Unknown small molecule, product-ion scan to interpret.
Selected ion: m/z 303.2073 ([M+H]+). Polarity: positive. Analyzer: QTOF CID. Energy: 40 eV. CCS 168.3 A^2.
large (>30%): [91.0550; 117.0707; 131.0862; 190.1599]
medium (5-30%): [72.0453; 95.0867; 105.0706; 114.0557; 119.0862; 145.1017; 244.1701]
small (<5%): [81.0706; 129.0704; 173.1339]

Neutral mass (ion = [M+H]+): 303.2073 - 1.0073 = 302.2000 Da.
10 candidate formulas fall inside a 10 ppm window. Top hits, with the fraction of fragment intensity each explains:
C11H26N8S -0.3 ppm, 36%
C18H26N2O2 +2.0 ppm, 100%
C8H24F2N8O2 +3.3 ppm, 26%
C11H23FN8O +7.1 ppm, 64%
Fragment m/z 114.0557 (C5H8NO2+) is derivable from C18H26N2O2 only; C11H23FN8O lacks the atoms for it.
Top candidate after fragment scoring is C18H26N2O2 at +2.0 ppm with RDBE 7.
MS2 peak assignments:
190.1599 C13H20N+, loss of C5H7NO2
131.0862 C10H11+, loss of C8H16N2O2
117.0707 C9H9+, loss of C9H18N2O2
105.0706 C8H9+, loss of C10H18N2O2
91.0550 C7H7+, loss of C11H20N2O2; benzyl/tropylium
Give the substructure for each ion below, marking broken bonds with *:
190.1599 *N1CCCC1C(CC)c1ccccc1
131.0862 *C(*)C(CC)c1ccccc1
117.0707 *C(CC)c1ccccc1
105.0706 *CC(*)c1ccccc1
Match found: C18H26N2O2 / CCC(c1ccccc1)C1CCCN1C(=O)CCNC(C)=O
